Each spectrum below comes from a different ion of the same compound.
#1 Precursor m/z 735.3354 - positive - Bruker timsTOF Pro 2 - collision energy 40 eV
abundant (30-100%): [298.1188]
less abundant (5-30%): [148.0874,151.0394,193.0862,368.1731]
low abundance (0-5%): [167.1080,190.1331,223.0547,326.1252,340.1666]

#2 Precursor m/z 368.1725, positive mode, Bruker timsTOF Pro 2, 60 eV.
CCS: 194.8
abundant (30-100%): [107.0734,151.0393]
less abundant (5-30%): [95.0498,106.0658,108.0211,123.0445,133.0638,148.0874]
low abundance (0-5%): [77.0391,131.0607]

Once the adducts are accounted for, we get 367.1641 from 735.3354 as [2M+H]+; 367.1652 from 368.1725 as [M+H]+.
Question: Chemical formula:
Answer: C19H21N5O3
Question: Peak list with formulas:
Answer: from the [2M+H]+ precursor, 368.1731 C19H22N5O3+; 193.0862 C11H13O3+; 151.0394 C8H7O3+
Question: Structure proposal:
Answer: O(C)c1ccc(C(=O)Nc2cc(-n3cnnn3)ccc2C)c(OC(C)C)c1
